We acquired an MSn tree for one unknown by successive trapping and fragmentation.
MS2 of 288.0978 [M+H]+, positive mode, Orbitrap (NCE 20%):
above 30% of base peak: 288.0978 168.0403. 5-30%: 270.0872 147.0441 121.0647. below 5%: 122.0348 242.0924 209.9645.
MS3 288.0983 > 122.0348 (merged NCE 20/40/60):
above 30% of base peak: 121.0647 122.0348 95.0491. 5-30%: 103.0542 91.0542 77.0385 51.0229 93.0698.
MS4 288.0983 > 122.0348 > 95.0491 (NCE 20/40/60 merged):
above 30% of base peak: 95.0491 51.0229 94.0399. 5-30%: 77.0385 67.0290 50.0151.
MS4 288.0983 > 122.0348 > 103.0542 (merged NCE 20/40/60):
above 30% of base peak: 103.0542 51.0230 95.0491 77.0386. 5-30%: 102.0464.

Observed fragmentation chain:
C14H14N3O4+ -(C9H10O3)-> C5H4N3O+
- Suggest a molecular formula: C14H13N3O4
- SMILES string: O=C(O)Cn1ccc(NC(=O)c2ccc3c(c2)CCO3)n1
